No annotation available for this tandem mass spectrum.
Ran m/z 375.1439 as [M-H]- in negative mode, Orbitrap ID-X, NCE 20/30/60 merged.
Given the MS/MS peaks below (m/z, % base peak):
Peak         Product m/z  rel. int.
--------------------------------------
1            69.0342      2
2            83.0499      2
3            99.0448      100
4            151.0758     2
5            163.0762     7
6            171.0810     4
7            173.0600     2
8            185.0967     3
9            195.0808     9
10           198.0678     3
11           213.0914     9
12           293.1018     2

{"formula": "C20H24O7", "smiles": "C=C1CC(=O)C2OC2(C)CC2OC(=O)C(=C)C2C(O)C1OC(=O)C(C)=CC"}
